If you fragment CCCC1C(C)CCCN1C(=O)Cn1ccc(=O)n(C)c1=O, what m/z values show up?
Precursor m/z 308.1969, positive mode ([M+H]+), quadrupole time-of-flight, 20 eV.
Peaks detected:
Peak m/z,Rel. Int.,Ion
82.0288,3,C4H4NO+
139.0506,36,C6H7N2O2+
142.1595,51,C9H20N+
167.0457,100,C7H7N2O3+
222.1243,2,C11H16N3O2+
308.1978,21,C16H26N3O3+
CCS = 173.9
